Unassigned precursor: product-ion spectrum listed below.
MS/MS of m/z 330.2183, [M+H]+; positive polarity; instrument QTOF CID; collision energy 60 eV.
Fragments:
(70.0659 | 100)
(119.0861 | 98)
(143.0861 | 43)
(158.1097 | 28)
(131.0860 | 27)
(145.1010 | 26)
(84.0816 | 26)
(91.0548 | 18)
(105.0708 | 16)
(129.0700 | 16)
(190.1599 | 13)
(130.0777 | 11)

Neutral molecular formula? C19H27N3O2. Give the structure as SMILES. Cc1cc(C)cc(C2CCN(C(=O)C3CCCN3C(N)=O)CC2)c1. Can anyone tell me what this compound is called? (2S)-2-[4-(3,5-dimethylphenyl)piperidine-1-carbonyl]pyrrolidine-1-carboxamide.
